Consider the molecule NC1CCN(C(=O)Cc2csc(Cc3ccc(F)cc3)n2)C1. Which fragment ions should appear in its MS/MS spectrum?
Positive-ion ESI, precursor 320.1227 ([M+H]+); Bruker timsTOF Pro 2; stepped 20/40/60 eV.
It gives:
minor (<5%): 70.0656 [C4H8N+], 274.0812 [C14H13FN3S+]
moderate (5-30%): 87.0923 [C4H11N2+], 138.0011 [C6H4NOS+], 206.0436 [C11H9FNS+]
major (>30%): 109.0453 [C7H6F+], 234.0387 [C12H9FNOS+], 320.1226 [C16H19FN3OS+]
